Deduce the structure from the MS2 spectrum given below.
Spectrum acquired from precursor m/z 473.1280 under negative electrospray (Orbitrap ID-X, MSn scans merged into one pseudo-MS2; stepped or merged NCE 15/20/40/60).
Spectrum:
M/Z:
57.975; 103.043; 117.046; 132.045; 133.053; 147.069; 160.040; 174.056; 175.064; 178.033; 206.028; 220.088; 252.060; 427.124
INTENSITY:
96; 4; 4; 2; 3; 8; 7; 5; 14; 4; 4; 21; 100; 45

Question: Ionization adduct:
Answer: [M+HCOO]-
Question: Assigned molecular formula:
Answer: C24H20N4O2S
Question: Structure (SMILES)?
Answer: c1cc(NC(C)=O)ccc1C(=O)CSc1nnc(-c2ccccc2)n1-c1ccccc1
